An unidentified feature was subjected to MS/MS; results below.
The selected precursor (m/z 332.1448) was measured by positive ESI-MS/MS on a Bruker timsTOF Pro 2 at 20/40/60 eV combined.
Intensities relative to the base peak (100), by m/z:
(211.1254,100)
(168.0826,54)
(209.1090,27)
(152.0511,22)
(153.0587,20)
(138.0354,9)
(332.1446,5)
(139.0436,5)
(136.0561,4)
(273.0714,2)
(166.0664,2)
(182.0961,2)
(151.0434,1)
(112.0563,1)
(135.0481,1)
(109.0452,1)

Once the [M+H]+ adduct is accounted for, M = 332.1448 - 1.0073 = 331.1375 Da.
Taking C14H22FN3O3S from the 50 candidates at 10 ppm (+2.8 ppm error, RDBE 5).
Key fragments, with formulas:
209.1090 C11H14FN2O+, loss of C3H9NO2S
168.0826 C9H11FNO+, loss of C5H12N2O2S
152.0511 C8H7FNO+, loss of C6H16N2O2S
138.0354 C7H5FNO+, loss of C7H18N2O2S
136.0561 C8H7FN+, loss of C6H16N2O3S
Record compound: 4-(4-fluoro-2-methoxyphenyl)-N-propylpiperazine-1-sulfonamide [C14H22FN3O3S] CCCNS(=O)(=O)N1CCN(c2ccc(F)cc2OC)CC1
